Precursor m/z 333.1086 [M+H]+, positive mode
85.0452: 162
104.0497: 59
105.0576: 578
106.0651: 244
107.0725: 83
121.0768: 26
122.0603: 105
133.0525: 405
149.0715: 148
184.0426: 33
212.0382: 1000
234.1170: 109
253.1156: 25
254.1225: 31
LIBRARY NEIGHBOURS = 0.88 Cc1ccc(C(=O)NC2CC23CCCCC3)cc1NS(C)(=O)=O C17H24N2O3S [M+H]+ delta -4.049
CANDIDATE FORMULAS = C9H13F5N6O2 (-2.1 ppm), C14H18F2N2O3S (+2.1 ppm), C22H17FS (-6.6 ppm), C9H16F4N6OS (-8.8 ppm); 79 CHNOPSFCl formulas within 10 ppm
FORMULA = C14H18F2N2O3S
FRAGMENTS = 212.0382 C9H10NO3S+, 133.0525 C8H7NO+, 106.0651 C7H8N+, 105.0576 C7H7N+, 85.0452 C5H6F+
SMILES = c1(NS(C)(=O)=O)cc(C(=O)NCC2CC(F)(F)C2)ccc1C
INSTRUMENT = Bruker timsTOF Pro 2
COLLISION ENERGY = 40 eV
CCS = 177.3
